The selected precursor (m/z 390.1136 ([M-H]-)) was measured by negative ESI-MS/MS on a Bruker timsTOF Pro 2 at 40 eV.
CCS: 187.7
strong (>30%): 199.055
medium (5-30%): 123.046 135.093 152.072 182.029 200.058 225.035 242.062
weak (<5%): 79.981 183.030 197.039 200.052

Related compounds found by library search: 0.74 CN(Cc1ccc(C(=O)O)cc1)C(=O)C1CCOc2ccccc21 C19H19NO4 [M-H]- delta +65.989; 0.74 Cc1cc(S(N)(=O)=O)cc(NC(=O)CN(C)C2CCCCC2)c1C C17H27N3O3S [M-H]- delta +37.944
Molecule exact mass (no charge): 391.1202
Formula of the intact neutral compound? C18H21N3O5S
Major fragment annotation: 182.029 C8H8NO2S-; 152.072 C8H10NO2-; 135.093 C8H11N2-; 123.046 C7H7O2-; 79.981 H2NO2S-
Title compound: 3-[2-(1,3-dioxaindan-5-yl)ethyl]-1-[1-(3-sulfamoylphenyl)ethyl]urea
Inferred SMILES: CC(NC(=O)NCCc1ccc2c(c1)OCO2)c1cccc(S(N)(=O)=O)c1
